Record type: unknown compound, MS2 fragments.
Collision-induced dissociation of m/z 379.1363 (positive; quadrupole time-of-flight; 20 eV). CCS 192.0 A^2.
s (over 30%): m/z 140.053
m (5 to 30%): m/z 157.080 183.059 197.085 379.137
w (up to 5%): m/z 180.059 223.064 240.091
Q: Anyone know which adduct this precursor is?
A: [M+H]+
Q: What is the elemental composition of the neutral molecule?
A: C18H23ClN4OS
Q: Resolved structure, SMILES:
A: CC(C)(NC(=O)NC1CCN(c2cccc(Cl)c2)C1)c1ncc(C)s1
